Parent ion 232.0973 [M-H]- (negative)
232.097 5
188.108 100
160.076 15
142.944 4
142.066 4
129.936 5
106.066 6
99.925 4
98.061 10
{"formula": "C13H15NO3", "groups": "carboxylic acid, amide, benzene ring", "smiles": "Cc1ccc(C(=O)O)cc1NC(=O)C1CCC1", "name": "3-[(cyclobutylcarbonyl)amino]-4-methylbenzoic acid", "instrument": "Orbitrap ID-X", "collision_energy": "NCE 30"}
